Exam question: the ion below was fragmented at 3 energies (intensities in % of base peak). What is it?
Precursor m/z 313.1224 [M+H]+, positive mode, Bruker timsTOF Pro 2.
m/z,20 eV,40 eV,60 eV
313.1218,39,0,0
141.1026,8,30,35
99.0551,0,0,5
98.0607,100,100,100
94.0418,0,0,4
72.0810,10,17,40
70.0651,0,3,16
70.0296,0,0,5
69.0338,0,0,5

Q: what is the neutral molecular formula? C14H20N2O4S
Give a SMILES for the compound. CS(=O)(=O)c1ccc(OCCNC(=O)N2CCCC2)cc1
